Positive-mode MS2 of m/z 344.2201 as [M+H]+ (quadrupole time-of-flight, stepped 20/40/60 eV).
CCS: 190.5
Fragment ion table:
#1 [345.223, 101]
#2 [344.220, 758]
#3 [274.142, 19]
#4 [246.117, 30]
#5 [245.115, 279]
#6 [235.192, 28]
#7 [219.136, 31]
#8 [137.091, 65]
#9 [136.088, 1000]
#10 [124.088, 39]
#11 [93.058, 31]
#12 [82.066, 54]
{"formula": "C17H25N7O", "smiles": "CCCC1CC1NC(=O)Nc1cnn(Cc2nnc3n2CCCC3)c1"}
